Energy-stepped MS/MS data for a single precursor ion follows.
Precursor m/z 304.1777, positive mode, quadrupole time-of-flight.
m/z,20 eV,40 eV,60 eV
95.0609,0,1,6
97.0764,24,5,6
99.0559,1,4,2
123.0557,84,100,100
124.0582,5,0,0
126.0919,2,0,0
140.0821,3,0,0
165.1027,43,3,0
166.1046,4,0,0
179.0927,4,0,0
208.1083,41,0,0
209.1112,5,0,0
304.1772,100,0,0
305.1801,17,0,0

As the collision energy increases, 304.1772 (C15H22N5O2+) gives way to 123.0557 (C6H7N2O+) as the dominant ion.
Precursor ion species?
[M+H]+
List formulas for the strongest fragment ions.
208.1083 C10H14N3O2+, 165.1027 C9H13N2O+, 123.0557 C6H7N2O+, 97.0764 C5H9N2+
Top-ranked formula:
C15H21N5O2
Resolved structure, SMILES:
Cc1nnc(CC2CCC(NC(=O)c3c(C)cnn3C)C2)o1
Known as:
1,4-dimethyl-N-[(1S,3R)-3-[(5-methyl-1,3,4-oxadiazol-2-yl)methyl]cyclopentyl]-1H-pyrazole-5-carboxamide
